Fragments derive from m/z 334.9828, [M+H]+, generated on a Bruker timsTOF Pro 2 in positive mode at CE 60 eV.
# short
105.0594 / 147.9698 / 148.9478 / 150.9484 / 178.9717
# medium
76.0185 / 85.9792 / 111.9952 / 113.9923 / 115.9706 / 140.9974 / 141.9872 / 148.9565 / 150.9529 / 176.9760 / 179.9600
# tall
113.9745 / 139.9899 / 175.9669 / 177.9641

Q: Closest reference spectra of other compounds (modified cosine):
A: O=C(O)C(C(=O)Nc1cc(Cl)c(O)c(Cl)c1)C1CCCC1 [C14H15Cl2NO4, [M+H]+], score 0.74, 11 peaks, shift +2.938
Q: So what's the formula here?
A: C9H10Cl2F2N2O3S
Q: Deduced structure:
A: CN(C)S(=O)(=O)Nc1cc(Cl)c(OC(F)F)c(Cl)c1
